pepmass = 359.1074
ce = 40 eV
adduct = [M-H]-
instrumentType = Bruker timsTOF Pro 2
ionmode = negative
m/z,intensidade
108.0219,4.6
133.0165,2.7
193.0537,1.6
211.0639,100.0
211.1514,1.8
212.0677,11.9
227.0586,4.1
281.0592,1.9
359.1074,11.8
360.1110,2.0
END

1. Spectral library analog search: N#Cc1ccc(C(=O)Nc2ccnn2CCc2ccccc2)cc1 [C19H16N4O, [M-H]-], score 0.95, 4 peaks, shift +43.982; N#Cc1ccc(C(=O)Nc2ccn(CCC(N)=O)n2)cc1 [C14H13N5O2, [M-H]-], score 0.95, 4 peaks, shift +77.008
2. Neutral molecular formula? C18H20N2O4S
3. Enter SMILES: O=C(Nc1cc(S(=O)(=O)N2CCCCC2)ccc1O)c1ccccc1
